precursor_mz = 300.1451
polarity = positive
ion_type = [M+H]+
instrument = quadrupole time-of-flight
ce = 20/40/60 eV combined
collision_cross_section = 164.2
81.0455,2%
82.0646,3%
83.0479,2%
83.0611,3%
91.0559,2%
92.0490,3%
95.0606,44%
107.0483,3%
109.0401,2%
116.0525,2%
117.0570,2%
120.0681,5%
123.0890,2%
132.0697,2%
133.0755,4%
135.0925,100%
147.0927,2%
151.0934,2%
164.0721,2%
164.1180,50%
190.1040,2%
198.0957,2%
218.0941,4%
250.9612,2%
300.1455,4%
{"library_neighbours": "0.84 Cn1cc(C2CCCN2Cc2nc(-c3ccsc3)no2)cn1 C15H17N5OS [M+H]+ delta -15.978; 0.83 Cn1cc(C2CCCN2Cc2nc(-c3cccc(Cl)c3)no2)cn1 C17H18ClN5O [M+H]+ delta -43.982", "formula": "C15H17N5O2", "fragments": "218.0941 C11H12N3O2+, 164.1180 C9H14N3+, 135.0925 C8H11N2+, 133.0755 C8H9N2+, 120.0681 C7H8N2+, 95.0606 C5H7N2+, 92.0490 C6H6N+, 83.0611 C4H7N2+", "groups": "tertiary amine; pyrrolidine; furan; pyrazole", "smiles": "Cn1cc(C2CCCN2Cc2nc(-c3ccoc3)no2)cn1"}
